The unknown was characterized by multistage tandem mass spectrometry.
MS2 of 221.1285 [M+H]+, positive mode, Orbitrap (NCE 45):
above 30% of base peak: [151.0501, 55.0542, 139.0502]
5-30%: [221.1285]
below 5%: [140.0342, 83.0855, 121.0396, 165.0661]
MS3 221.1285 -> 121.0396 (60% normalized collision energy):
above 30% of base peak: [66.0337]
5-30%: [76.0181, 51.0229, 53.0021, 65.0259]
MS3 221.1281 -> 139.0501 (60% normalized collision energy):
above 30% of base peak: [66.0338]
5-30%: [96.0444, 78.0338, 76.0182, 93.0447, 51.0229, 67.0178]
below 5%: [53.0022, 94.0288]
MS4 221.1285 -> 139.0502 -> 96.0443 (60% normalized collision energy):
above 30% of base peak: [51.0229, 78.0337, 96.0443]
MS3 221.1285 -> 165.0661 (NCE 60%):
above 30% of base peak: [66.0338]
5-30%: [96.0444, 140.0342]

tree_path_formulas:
C12H17N2O2+ -(C6H12O)-> C6H5N2O+
C12H17N2O2+ -(C6H10)-> C6H7N2O2+ -(CHNO)-> C5H6NO+
C12H17N2O2+ -(C4H8)-> C8H9N2O2+
formula	C12H16N2O2
smiles	CC1CCCCN1c1cc(C(=O)O)ccn1
